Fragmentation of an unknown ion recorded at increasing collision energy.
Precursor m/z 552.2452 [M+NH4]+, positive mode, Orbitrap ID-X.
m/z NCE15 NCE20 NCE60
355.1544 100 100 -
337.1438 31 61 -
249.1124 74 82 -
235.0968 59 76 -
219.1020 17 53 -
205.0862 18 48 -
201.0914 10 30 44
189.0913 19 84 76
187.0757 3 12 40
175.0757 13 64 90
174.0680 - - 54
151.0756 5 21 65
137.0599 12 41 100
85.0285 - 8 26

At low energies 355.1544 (C21H23O5+) dominates the spectrum; 137.0599 (C8H9O2+) does so at high energies.
{"fragments": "355.1544 C21H23O5+; 337.1438 C21H21O4+; 249.1124 C14H17O4+; 235.0968 C13H15O4+; 219.1020 C13H15O3+; 205.0862 C12H13O3+; 201.0914 C13H13O2+; 189.0913 C12H13O2+", "formula": "C27H34O11", "np_class": "Shikimates and Phenylpropanoids > Lignans", "smiles": "COc1ccc(C2OCC3C(c4ccc(OC5OC(CO)C(O)C(O)C5O)c(OC)c4)OCC23)cc1OC", "name": "Phillyrin"}
